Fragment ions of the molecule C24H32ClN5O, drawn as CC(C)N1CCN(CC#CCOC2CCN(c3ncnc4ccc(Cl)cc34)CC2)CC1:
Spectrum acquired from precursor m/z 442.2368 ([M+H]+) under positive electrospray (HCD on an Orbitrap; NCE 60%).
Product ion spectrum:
| mass | RA |
| :--- | :--- |
| 56.0494 | 13 |
| 70.0650 | 23 |
| 72.0806 | 20 |
| 86.0963 | 17 |
| 98.0963 | 20 |
| 113.1072 | 20 |
| 141.1385 | 27 |
| 192.0322 | 100 |
| 218.0479 | 16 |
| 246.0793 | 23 |
| 262.0740 | 38 |
| 316.1211 | 30 |
